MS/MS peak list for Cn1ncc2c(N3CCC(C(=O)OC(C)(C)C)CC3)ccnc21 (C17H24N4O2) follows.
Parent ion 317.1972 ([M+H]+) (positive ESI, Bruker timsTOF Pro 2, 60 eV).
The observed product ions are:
**large (above 30% of base peak)** 133.0654,161.0833,261.1355
**medium (5-30%)** 132.0592,146.0745,147.0781,148.0770,149.0828,159.0687,160.0881,173.0862,175.0988,187.0988,188.1085,199.0998,201.1143,215.1300,243.1251
**small (below 5%)** 217.1454
Collision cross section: 180.5
